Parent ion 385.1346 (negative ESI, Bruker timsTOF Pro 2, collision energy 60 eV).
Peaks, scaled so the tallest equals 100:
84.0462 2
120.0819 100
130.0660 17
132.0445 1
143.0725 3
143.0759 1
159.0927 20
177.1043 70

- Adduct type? [M-H]-
- Formula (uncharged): C19H22N4O3S
- Which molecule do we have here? N-{[(2-ethylphenyl)carbamoyl]methyl}-2-[2-(2-oxopyrrolidin-1-yl)-1,3-thiazol-4-yl]acetamide
- Annotation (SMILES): C1CCC(=O)N1c1nc(CC(=O)NCC(=O)Nc2ccccc2CC)cs1
